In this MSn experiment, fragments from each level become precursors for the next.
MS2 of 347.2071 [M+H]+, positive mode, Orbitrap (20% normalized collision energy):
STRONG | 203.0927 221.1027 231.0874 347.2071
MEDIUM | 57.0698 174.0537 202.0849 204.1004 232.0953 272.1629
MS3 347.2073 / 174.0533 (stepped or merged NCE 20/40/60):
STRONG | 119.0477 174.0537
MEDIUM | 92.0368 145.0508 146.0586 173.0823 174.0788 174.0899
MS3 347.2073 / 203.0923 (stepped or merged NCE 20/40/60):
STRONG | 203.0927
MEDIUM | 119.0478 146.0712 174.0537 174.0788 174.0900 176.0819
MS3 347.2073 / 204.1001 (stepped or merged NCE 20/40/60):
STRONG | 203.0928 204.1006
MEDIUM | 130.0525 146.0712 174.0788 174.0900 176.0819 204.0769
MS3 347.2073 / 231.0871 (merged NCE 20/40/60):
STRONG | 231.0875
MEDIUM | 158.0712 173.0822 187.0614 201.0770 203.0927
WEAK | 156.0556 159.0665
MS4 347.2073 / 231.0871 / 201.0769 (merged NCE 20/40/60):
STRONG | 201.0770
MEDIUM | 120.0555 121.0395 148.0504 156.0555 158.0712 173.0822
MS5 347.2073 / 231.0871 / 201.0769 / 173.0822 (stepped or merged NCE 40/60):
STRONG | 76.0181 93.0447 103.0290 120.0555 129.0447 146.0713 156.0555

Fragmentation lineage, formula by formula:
C18H27N4O3+, minus C10H21O2 gives C8H6N4O+
C18H27N4O3+, minus C8H16O2 gives C10H11N4O+
C18H27N4O3+, minus C8H15O2 gives C10H12N4O+
C18H27N4O3+, minus C7H16O gives C11H11N4O2+, minus CH2O gives C10H9N4O+, minus CO gives C9H9N4+
FORMULA: C18H26N4O3
SMILES: CCCCC(CC)C(=O)Nc1ccc(N2CCOCC2)c2nonc12
